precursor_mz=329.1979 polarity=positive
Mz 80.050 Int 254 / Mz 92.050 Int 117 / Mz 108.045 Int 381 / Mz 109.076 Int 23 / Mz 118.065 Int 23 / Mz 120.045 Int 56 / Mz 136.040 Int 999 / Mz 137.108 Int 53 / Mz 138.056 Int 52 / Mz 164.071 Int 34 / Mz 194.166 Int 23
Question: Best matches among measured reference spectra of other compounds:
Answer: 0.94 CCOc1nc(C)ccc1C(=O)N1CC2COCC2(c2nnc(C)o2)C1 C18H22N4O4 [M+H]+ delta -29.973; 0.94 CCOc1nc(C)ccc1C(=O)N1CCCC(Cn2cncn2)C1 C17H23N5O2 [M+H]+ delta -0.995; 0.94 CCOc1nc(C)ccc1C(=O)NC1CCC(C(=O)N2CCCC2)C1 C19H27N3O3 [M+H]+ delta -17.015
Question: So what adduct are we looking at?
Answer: [M+H]+
Question: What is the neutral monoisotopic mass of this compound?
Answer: 328.1899
Question: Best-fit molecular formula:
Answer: C18H24N4O2
Question: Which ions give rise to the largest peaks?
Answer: 164.071 C9H10NO2+, 138.056 C7H8NO2+, 137.108 C8H13N2+, 136.040 C7H6NO2+, 120.045 C7H6NO+, 108.045 C6H6NO+, 92.050 C6H6N+, 80.050 C5H6N+
Question: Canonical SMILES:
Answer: CCOc1nc(C)ccc1C(=O)N1CCCC(c2nccn2C)C1
Question: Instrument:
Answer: Bruker timsTOF Pro 2
Question: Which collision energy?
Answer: 60 eV
Question: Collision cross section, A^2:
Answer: 179.0
